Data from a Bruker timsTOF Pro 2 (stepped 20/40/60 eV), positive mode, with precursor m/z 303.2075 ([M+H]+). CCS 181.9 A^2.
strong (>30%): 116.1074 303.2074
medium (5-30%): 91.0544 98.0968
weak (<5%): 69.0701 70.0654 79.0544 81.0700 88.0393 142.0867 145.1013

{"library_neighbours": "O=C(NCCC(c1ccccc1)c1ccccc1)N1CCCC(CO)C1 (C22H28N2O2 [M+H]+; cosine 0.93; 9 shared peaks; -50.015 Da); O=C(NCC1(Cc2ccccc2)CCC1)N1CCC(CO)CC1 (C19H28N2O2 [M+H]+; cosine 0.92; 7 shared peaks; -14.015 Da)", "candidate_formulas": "C18H26N2O2 (+2.6 ppm), C13H27ClN6 (+5.5 ppm), C15H30N2O2S (-8.5 ppm); 11 CHNOPSFCl formulas within 10 ppm", "formula": "C18H26N2O2", "precursor_ion": "C18H27N2O2+", "fragments": "116.1074 C6H14NO+, 98.0968 C6H12N+, 91.0544 C7H7+, 81.0700 C6H9+, 70.0654 C4H8N+", "smiles": "O=C(NC1CCC(c2ccccc2)C1)N1CCCC(CO)C1", "name": "(3R)-3-(hydroxymethyl)-N-[(1RS,3SR)-3-phenylcyclopentyl]piperidine-1-carboxamide"}
